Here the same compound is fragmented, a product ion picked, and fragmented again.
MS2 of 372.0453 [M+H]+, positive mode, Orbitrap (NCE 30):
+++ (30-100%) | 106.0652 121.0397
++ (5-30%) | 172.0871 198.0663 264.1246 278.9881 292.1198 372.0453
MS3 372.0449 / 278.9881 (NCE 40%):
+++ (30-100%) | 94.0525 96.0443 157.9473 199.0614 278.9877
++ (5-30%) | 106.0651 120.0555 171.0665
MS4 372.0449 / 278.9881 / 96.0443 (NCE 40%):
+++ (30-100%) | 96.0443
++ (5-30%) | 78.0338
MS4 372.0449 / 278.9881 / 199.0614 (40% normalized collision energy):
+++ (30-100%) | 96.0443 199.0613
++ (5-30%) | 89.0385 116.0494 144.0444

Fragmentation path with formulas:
C16H15BrN5O+, minus C6H7N gives C10H8BrN4O+, minus BrH gives C10H7N4O+
1. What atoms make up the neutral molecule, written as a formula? C16H14BrN5O
2. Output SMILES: O=c1c(Br)c(NCCc2ccccn2)cnn1-c1ccccn1
